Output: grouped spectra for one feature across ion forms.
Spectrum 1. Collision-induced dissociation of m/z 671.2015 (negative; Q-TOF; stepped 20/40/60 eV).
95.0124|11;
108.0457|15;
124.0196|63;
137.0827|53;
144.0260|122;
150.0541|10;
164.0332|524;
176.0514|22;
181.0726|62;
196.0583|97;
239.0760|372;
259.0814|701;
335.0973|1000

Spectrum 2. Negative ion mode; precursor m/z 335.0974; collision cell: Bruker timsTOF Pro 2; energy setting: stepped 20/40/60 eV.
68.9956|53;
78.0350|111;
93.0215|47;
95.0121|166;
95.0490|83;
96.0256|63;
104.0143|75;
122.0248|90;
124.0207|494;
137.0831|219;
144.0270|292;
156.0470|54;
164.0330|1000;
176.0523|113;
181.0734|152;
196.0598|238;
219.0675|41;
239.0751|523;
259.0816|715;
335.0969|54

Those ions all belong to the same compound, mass 336.1044 from 671.2015 as [2M-H]-, 336.1047 from 335.0974 as [M-H]-.
1. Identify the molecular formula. C12H15F3N4O4
2. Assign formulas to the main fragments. from the [2M-H]- precursor, 335.0973 C12H14F3N4O4-; 259.0814 C10H10F3N4O-; 181.0726 C7H9N4O2-; 164.0332 C6H5F3NO-; 137.0827 C6H9N4-
3. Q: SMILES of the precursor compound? COC(CC(=O)N1Cc2nnc(C)n2CC1C(=O)O)C(F)(F)F
4. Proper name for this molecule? 3-methyl-7-(4,4,4-trifluoro-3-methoxybutanoyl)-5H,6H,7H,8H-[1,2,4]triazolo[4,3-a]pyrazine-6-carboxylic acid
